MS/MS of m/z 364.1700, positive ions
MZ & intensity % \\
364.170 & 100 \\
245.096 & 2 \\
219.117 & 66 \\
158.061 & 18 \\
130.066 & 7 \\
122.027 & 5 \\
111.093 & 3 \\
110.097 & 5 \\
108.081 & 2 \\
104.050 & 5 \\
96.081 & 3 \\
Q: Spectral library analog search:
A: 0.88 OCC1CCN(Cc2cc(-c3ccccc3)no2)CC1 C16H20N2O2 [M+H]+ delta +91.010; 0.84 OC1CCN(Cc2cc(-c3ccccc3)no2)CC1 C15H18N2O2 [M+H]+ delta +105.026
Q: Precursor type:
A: [M+H]+
Q: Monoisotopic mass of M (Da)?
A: 363.1617
Q: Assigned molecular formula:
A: C18H25N3O3S
Q: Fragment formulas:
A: 158.061 C10H8NO+; 130.066 C9H8N+; 122.027 C3H8NO2S+; 110.097 C7H12N+; 96.081 C6H10N+
Q: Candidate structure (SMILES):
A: CN(CC1CCCN(Cc2cc(-c3ccccc3)no2)C1)S(C)(=O)=O
Q: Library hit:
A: N-methyl-N-({1-[(3-phenyl-1,2-oxazol-5-yl)methyl]piperidin-3-yl}methyl)methanesulfonamide
Q: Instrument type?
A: Bruker timsTOF Pro 2
Q: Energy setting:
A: 20/40/60 eV combined
Q: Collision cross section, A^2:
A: 189.4
